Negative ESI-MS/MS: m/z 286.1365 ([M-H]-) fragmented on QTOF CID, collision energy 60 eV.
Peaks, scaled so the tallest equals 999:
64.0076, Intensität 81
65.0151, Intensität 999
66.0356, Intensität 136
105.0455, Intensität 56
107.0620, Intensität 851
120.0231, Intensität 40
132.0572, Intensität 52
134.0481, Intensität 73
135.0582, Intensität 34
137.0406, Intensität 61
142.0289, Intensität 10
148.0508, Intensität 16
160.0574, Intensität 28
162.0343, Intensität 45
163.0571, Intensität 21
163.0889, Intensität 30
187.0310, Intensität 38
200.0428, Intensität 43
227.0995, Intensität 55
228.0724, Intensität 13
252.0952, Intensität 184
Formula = C16H18FN3O
Smiles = [nH]1nc(C(=O)N(C)C(C)c2ccc(F)cc2)cc1C1CC1
